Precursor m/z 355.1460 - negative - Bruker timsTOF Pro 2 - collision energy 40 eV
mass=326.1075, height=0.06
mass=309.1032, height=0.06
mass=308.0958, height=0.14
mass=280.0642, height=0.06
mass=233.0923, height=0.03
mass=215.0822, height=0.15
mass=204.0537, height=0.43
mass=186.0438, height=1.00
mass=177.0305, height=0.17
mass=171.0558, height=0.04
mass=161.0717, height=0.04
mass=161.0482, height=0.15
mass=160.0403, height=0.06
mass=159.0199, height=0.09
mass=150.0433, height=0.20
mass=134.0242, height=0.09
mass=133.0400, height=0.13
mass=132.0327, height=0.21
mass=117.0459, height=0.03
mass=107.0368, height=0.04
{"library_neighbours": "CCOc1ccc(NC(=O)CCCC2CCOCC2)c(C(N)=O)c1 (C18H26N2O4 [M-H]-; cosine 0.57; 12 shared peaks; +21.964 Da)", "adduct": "[M-H]-", "candidate_formulas": "C20H21FN2O3 (-1.0 ppm), C13H26F2N4OS2 (+4.7 ppm), C12H28N4O4S2 (-5.4 ppm), C10H25ClN8O2S (+6.5 ppm); 69 CHNOPSFCl formulas within 10 ppm", "formula": "C20H21FN2O3", "precursor_ion": "C20H20FN2O3-", "fragments": "308.0958 C18H13FN2O2-; 215.0822 C12H11N2O2-; 204.0537 C10H8N2O3-; 186.0438 C10H6N2O2-; 177.0305 C8H5N2O3-; 161.0482 C9H7NO2-; 150.0433 C7H6N2O2-; 132.0327 C7H4N2O-", "smiles": "CCOc1ccc(NC(=O)C2CCC2c2ccc(F)cc2)c(C(N)=O)c1"}
